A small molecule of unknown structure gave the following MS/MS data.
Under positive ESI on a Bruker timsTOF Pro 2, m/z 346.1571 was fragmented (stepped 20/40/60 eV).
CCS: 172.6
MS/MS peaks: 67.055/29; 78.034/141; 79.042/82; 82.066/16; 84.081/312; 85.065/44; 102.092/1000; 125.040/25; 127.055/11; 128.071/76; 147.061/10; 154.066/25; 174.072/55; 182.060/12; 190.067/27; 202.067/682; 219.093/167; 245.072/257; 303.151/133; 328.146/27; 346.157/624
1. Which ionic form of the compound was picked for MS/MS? [M+H]+
2. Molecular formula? C18H20FN3O3
3. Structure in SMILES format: O=C(NCc1ccc(Oc2cccnc2)c(F)c1)N1CCCC1CO
